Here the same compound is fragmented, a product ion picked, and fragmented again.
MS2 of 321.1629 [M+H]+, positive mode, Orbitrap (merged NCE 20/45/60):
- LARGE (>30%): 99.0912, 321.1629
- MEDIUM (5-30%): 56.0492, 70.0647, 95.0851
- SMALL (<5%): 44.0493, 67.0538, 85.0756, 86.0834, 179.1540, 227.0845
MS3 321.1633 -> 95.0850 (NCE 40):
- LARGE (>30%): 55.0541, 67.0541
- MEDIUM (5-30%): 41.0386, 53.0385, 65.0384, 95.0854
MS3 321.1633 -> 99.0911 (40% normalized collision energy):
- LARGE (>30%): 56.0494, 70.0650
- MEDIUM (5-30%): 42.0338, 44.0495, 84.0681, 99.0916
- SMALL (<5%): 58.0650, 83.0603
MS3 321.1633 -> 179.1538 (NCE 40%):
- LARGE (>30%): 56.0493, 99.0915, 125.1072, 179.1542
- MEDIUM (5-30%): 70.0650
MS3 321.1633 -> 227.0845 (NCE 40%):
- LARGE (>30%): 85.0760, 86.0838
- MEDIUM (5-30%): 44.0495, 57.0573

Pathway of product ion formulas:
C17H25N2O2S+ -(C10H14N2O2S)-> C7H11+
C17H25N2O2S+ -(C12H14O2S)-> C5H11N2+
C17H25N2O2S+ -(C6H6O2S)-> C11H19N2+
C17H25N2O2S+ -(C7H10)-> C10H15N2O2S+
Elemental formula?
C17H24N2O2S
Write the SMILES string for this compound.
O=S(=O)(c1ccccc1)N1CCN(CC2CC=CCC2)CC1
Name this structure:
1-(cyclohex-3-en-1-ylmethyl)-4-(phenylsulfonyl)piperazine
